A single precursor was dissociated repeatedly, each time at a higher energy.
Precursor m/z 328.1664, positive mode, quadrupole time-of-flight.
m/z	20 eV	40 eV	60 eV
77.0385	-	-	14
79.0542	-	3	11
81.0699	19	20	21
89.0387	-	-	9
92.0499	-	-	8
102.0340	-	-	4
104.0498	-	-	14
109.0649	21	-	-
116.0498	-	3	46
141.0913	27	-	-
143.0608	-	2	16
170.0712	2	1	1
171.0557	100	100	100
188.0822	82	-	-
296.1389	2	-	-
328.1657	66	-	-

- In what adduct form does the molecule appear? [M+H]+
- What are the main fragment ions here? 188.0822 C10H10N3O+; 171.0557 C10H7N2O+; 143.0608 C9H7N2+; 141.0913 C8H13O2+; 109.0649 C7H9O+; 104.0498 C7H6N+; 81.0699 C6H9+; 79.0542 C6H7+
- Based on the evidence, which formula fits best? C18H21N3O3
- What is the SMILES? COC(=O)C1CCC(NC(=O)c2cn(-c3ccccc3)cn2)CC1
